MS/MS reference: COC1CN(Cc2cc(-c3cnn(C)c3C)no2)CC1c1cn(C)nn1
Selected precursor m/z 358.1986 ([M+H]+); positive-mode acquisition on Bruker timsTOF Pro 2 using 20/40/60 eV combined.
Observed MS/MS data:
major, >30%	135.0923 [C8H11N2+], 176.0826 [C9H10N3O+], 195.1248 [C9H15N4O+], 358.1992 [C17H24N7O2+]
moderate, 5-30%	94.0657 [C6H8N+], 109.0771 [C6H9N2+], 111.0685, 121.0765 [C7H9N2+], 122.0792, 126.0919, 133.0716, 137.0723 [C7H9N2O+], 148.0876 [C8H10N3+], 221.1041, 237.1353
Collision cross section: 194.0
